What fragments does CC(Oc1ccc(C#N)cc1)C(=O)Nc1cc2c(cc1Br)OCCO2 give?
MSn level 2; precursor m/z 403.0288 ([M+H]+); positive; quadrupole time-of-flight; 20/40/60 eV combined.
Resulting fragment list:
strong (>30%): 324.1107 [C18H16N2O4+] 206.0807 [C11H12NO3+] 205.0742 178.0867 [C10H12NO2+] 149.0476 [C8H7NO2+] 146.0606 [C9H8NO+]
medium (5-30%): 403.0289 [C18H16BrN2O4+] 229.9818 [C8H9BrNO2+] 177.0790 [C10H11NO2+] 121.0527 [C7H7NO+] 93.0573
CCS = 189.8
